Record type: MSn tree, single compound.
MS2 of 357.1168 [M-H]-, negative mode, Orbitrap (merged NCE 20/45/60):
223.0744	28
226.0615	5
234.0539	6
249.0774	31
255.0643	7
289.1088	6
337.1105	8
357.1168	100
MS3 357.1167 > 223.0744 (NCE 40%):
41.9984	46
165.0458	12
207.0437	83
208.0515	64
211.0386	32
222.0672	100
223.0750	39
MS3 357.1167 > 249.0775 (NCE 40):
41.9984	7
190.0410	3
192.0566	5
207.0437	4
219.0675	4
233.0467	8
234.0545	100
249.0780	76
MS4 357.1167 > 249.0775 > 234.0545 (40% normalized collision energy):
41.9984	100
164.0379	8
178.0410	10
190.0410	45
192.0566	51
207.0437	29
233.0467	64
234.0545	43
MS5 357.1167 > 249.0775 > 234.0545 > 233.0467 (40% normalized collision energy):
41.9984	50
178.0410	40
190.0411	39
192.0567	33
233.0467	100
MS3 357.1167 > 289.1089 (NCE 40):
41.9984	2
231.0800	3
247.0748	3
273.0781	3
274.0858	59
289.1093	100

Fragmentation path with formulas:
C18H15F2N4O2- -(C5H6F2NO)-> C13H9N3O-
C18H15F2N4O2- -(C4H6F2O)-> C14H9N4O- -(CH3)-> C13H6N4O- -(H)-> C13H5N4O-
C18H15F2N4O2- -(CH2F2O)-> C17H13N4O-
Q: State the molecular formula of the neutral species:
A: C18H16F2N4O2
Q: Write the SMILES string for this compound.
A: Cn1c(=O)[nH]c2ncc(-c3cccc(C(=O)NC4(C(F)F)CC4)c3)cc21
Q: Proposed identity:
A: N-[1-(difluoromethyl)cyclopropyl]-3-{1-methyl-2-oxo-1H,2H,3H-imidazo[4,5-b]pyridin-6-yl}benzamide
